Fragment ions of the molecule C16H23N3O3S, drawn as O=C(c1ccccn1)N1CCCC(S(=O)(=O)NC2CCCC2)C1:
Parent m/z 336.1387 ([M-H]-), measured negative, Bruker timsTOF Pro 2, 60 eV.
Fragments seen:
63.963 (100), 64.971 (62), 78.974 (5), 149.040 (7)
CCS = 177.8
